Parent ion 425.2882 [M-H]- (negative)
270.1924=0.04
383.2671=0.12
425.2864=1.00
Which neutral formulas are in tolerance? C20H38N6O4 (+0.1 ppm), C18H40F2N6OS (+0.6 ppm), C22H45Cl2FN2 (+2.6 ppm), C17H39FN6O5 (-2.6 ppm), C20H41ClF2N4O (+4.2 ppm); 22 CHNOPSFCl formulas within 5 ppm. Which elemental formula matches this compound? C20H38N6O4. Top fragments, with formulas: 270.1924 C12H24N5O2-. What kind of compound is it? Carboxylic acids and derivatives / Amino acids, peptides, and analogues. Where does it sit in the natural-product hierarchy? Amino acids and Peptides / Small peptides. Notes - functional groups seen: amide, aldehyde, guanidine. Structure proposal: CC(=O)NC(CC(C)C)C(=O)NC(CC(C)C)C(=O)NC(C=O)CCCN=C(N)N. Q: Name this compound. Leupeptin. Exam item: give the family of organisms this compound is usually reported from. Streptomycetaceae. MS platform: Orbitrap ID-X. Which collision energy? 20% (normalized).
